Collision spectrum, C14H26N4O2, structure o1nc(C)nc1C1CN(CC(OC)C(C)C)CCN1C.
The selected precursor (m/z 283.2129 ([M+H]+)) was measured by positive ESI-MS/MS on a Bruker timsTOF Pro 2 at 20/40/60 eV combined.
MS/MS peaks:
strong (>30%): 98.085 [C5H10N2+] 199.182 [C11H23N2O+]
medium (5-30%): 97.077 [C5H9N2+] 124.100 [C7H12N2+] 167.155 [C10H19N2+] 283.214 [C14H27N4O2+]
weak (<5%): 83.061 [C4H7N2+] 111.093 [C6H11N2+]
CCS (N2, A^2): 164.6
